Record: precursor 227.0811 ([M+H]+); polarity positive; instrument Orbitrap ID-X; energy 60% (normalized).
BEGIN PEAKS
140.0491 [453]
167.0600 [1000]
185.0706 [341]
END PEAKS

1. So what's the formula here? C13H10N2O2
2. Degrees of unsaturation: 10
3. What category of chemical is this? Alkaloids and derivatives / Harmala alkaloids
4. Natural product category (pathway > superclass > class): Alkaloids > Tryptophan alkaloids
5. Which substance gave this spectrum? Methyl 9H-pyrido(3,4-b)indole-1-carboxylate
6. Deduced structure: COC(=O)c1nccc2c1[nH]c1ccccc12
7. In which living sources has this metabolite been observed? Picrasma quassioides, Eurycoma longifolia, Ailanthus altissima and 2 more
